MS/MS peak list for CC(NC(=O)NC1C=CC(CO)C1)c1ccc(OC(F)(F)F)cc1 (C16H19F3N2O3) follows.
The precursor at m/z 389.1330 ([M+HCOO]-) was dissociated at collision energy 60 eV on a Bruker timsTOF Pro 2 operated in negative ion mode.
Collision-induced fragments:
80.0493   5; 84.9911   100; 110.0619   9;
144.0425   3; 161.0163   3; 161.0220   21
Collision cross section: 189.4
